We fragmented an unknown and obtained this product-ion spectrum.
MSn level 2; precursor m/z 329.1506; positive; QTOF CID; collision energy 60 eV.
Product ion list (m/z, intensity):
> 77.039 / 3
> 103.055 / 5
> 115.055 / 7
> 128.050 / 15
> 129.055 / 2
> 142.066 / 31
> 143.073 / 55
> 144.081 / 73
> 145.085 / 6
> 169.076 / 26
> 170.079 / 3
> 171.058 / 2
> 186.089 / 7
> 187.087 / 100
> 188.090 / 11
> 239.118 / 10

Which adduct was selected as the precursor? [M+H]+. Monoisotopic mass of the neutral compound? 328.1423. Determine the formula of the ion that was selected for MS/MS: C18H21N2O4+. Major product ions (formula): 187.087 C11H11N2O+; 144.081 C10H10N+; 143.073 C10H9N+. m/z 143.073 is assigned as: C10H9N+. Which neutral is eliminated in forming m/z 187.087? C7H10O3. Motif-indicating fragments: 77.039 = phenyl. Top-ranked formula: C18H20N2O4. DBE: 10. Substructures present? carboxylic acid, amide, benzene ring, pyridine. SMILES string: Cc1ccc2cc(C(=O)NC3(CC(=O)O)CCOCC3)ccc2n1.
